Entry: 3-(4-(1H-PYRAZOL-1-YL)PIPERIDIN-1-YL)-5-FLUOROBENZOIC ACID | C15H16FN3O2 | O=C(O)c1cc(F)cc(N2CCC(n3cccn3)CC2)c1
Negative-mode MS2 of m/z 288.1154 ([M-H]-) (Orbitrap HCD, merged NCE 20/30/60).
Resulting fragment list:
```
67.0295 | 1000
288.1144 | 856
224.1184 | 151
244.1244 | 104
41.9980 | 65
146.0041 | 45
```
